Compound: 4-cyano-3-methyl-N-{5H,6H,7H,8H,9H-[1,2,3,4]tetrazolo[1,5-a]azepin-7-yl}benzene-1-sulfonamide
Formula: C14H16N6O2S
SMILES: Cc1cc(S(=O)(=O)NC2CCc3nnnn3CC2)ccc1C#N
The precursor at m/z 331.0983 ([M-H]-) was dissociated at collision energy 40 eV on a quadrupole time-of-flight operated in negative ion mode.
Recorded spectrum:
strong (>30%): 116.050 [C8H6N-] 130.066 131.062 132.045 180.013 [C8H6NO2S-]
medium (5-30%): 157.077 195.024 [C8H7N2O2S-]
weak (<5%): 156.057 185.108 221.040 [C10H9N2O2S-] 331.099 [C14H15N6O2S-]
